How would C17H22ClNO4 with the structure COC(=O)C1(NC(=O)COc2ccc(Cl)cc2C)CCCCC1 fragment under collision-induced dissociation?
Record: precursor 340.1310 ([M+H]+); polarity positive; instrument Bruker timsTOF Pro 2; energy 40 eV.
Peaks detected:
tall (>30%): [81.070, 98.097, 110.097, 125.016, 155.026]
medium (5-30%): [79.054, 91.055, 127.031, 139.100, 252.115]
Ion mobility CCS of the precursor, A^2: 178.8
